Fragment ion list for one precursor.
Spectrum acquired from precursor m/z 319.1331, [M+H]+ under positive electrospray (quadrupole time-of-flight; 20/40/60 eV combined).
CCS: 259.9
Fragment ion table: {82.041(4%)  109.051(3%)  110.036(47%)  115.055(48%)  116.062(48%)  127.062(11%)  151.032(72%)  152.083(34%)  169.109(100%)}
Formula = C16H19ClN4O
Smiles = CC(C)n1ccc(NC(=O)NC2CCc3c(Cl)cccc32)n1
